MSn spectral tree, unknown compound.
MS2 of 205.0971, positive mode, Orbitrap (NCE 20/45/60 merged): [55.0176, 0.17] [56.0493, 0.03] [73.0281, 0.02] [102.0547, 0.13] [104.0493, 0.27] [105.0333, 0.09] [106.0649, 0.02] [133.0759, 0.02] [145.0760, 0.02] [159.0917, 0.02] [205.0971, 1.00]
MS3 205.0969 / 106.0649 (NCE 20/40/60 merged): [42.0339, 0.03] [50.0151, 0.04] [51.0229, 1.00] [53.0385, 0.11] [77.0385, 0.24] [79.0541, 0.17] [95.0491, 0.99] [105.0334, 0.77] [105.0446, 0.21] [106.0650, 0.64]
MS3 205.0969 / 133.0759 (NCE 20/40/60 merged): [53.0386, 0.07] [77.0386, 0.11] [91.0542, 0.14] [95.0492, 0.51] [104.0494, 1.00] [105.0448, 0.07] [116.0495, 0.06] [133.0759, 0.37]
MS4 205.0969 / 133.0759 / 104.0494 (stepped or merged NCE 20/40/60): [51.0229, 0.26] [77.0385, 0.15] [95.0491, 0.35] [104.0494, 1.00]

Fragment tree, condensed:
C11H13N2O2+, minus C4H5NO2 gives C7H8N+
C11H13N2O2+, minus C3H4O2 gives C8H9N2+, minus CH3N gives C7H6N+
{"adduct": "[M+H]+", "formula": "C11H12N2O2", "smiles": "O=C(O)C1CN=C(c2ccccc2)NC1"}
